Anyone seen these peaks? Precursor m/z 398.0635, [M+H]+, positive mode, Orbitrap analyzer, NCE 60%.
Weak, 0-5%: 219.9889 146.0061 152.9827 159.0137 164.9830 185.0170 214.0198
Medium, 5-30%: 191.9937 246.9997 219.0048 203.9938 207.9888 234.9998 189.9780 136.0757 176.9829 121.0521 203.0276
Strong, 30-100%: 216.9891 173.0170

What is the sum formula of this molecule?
C19H15N3O3S2
Groups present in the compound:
amide, methoxy, benzene ring, thiophene, pyrimidine
SMILES:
COc1ccccc1NC(=O)Cn1cnc2scc(-c3cccs3)c2c1=O
